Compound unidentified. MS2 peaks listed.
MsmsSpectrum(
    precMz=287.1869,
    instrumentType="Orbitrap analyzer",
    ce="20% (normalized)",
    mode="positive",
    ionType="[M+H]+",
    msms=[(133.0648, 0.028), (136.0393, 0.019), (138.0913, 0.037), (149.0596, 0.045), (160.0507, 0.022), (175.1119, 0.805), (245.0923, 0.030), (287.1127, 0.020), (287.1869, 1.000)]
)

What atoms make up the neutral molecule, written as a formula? C16H22N4O. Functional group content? amide, benzene ring. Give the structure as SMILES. CCn1cnnc1NC(=O)c1ccc(C(C)(C)CC)cc1. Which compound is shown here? N-(4-ethyl-4H-1,2,4-triazol-3-yl)-4-(2-methylbutan-2-yl)benzamide.
